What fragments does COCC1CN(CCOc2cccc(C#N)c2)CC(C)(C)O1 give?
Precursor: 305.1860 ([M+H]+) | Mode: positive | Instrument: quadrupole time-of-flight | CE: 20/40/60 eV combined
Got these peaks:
over 30%: m/z 305.1869
5 to 30%: m/z 84.0809	96.0810	146.0602	175.0869	229.1339	231.1497	233.1293
